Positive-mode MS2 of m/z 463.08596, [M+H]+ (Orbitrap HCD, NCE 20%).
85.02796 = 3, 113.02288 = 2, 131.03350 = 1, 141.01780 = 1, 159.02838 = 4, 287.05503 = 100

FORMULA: C21H18O12
FRAGMENTS: 287.05503 C15H11O6+; 159.02838 C6H7O5+
NEUTRAL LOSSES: C6H8O6 (an anhydro-hexuronic acid) to 287.05503
CLASS: Phenylpropanoids and polyketides > Flavonoids
NP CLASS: Shikimates and Phenylpropanoids > Flavonoids > Flavonols
NAME: Kaempferol 3-O-glucuronide
SMILES: O=C(O)C1OC(Oc2c(-c3ccc(O)cc3)oc3cc(O)cc(O)c3c2=O)C(O)C(O)C1O
